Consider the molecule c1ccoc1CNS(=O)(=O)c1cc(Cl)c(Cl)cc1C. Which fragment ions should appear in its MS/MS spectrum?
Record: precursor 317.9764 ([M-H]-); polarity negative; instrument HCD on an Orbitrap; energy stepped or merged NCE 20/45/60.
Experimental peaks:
{"productMz": [317.9763, 64.9697, 158.9765, 63.9619, 222.9385, 173.9876, 160.0063, 254.0147, 67.0185],
 "rel": [100, 36, 28, 14, 11, 6, 4, 3, 3]}
